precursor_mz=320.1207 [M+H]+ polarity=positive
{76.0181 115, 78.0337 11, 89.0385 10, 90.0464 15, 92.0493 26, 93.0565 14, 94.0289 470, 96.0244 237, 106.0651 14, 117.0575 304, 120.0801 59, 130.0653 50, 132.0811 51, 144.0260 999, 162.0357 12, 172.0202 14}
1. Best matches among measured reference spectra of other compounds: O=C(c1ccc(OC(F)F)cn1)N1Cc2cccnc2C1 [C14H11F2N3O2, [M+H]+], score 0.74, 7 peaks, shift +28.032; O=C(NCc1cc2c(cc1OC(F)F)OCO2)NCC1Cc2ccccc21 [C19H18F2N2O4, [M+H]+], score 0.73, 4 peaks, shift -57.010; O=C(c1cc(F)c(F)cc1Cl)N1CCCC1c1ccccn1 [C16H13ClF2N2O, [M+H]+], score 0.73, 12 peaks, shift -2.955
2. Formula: C16H15F2N3O2
3. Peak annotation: 144.0260 C6H4F2NO+; 132.0811 C9H10N+; 130.0653 C9H8N+; 120.0801 C8H10N+; 117.0575 C8H7N+; 96.0244 C5H3FN+; 94.0289 C5H4NO+; 76.0181 C5H2N+
4. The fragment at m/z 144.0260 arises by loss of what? C10H12N2O
5. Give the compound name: 5-(difluoromethoxy)-2-[3-(pyridin-2-yl)pyrrolidine-1-carbonyl]pyridine
6. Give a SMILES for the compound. O=C(c1ccc(OC(F)F)cn1)N1CCC(c2ccccn2)C1
7. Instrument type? Bruker timsTOF Pro 2
8. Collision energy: 60 eV
9. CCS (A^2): 168.3
